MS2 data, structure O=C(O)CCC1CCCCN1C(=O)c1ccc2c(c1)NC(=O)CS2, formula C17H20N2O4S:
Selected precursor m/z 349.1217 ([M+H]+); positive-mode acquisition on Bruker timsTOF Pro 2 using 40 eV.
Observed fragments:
strong (>30%): 192.012 [C9H6NO2S+]
medium (5-30%): 164.017 [C8H6NOS+] 122.006 [C6H4NS+]
weak (<5%): 140.107 [C8H14NO+]
CCS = 182.8
